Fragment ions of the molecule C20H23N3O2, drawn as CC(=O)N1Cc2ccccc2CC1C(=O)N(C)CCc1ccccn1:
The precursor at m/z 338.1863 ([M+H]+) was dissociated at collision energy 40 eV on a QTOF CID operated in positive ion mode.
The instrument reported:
	174.092=0.14 C11H12NO+
	132.081=1.00 C9H10N+
	130.066=0.05 C9H8N+
	94.065=0.03 C6H8N+
